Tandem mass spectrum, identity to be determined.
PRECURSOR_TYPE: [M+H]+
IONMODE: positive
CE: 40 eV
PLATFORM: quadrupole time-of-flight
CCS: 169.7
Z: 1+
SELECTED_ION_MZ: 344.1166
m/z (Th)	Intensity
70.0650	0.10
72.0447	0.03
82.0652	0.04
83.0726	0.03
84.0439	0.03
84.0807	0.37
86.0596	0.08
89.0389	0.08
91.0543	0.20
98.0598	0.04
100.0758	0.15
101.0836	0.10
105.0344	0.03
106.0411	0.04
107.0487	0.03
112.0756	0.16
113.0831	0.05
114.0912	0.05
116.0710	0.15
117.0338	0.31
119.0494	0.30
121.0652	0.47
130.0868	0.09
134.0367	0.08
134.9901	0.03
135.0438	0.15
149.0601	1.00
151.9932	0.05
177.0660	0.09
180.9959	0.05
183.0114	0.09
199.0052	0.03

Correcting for [M+H]+, the parent compound comes out at 344.1166 - 1.0073 = 343.1093 Da.
Taking C15H21NO6S from the 66 candidates at 10 ppm (+1.1 ppm error, RDBE 6).
Proposed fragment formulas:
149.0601 C9H9O2+, loss of C6H13NO4S
121.0652 C8H9O+, loss of C7H13NO5S
119.0494 C8H7O+, loss of C7H15NO5S
117.0338 C8H5O+, loss of C7H17NO5S
84.0807 C5H10N+, loss of C10H12O6S
Substructure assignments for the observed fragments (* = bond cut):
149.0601 *c1cc(C(=O)OC)ccc1C
121.0652 *C(=O)c1ccc(C)c(*)c1
119.0494 *C(=O)c1ccc(C)c(*)c1
117.0338 *C(=O)c1ccc(C)c(*)c1
The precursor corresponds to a C15H21NO6S species with structure COC(=O)c1ccc(C)c(S(=O)(=O)N2CC(CO)OCC2C)c1.
